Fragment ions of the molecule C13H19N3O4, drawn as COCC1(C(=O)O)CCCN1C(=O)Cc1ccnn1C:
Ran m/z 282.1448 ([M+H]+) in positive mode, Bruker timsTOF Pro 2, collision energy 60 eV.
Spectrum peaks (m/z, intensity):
m/z (Th)  rel_int
67.0426  6
68.0502  6
80.0501  5
82.0659  34
84.0816  5
85.0654  3
86.0611  4
95.0611  100
110.0607  2
114.0919  15
123.0559  24
